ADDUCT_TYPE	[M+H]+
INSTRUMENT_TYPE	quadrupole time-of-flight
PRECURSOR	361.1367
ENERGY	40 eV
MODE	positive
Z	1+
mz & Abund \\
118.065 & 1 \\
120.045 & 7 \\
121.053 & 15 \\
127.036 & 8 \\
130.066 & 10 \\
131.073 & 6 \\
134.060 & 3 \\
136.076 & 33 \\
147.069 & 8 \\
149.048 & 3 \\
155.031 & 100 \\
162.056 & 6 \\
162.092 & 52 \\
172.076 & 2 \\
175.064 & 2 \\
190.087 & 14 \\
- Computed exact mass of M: 360.1285
- Deduce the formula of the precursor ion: C19H19F2N2O3+
- Annotate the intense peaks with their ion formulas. 155.031 C8H5F2O+, 127.036 C7H5F2+, 121.053 C7H7NO+
- m/z 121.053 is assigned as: C7H7NO+
- Precursor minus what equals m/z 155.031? C11H14N2O2
- Write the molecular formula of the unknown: C19H18F2N2O3
- How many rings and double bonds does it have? 11
- Key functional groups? amide, lactam, methoxy, benzene ring, aryl fluoride
- Proposed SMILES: COc1ccccc1N1CCC(NC(=O)c2cc(F)c(C)cc2F)C1=O
- What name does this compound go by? 2,5-difluoro-N-[1-(2-methoxyphenyl)-2-oxopyrrolidin-3-yl]-4-methylbenzamide
